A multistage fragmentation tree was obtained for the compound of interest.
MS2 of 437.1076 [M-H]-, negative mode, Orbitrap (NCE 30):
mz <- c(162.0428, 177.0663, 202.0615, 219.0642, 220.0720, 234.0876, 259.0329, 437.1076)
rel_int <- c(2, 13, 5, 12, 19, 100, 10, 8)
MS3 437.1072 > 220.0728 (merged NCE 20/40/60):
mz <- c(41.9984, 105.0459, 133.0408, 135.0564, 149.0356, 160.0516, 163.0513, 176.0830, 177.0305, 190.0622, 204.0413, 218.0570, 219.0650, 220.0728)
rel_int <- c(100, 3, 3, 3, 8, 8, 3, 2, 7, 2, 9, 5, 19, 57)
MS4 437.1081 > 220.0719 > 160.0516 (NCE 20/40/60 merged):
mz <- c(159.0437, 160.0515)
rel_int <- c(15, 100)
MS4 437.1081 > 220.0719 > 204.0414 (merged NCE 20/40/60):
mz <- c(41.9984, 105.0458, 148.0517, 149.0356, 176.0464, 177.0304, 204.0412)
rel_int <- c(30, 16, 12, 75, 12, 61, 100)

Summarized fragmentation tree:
C19H16F3N4O5- -(C9H6F3NO2)-> C10H10N3O3- -(C2H4O2)-> C8H6N3O-
C19H16F3N4O5- -(C9H6F3NO2)-> C10H10N3O3- -(CH4)-> C9H6N3O3-
1. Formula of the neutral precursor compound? C19H17F3N4O5
2. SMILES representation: COc1c(C)cnc2c1c(=O)n(CC(=O)Nc1ccc(OC(F)(F)F)cc1)c(=O)n2C
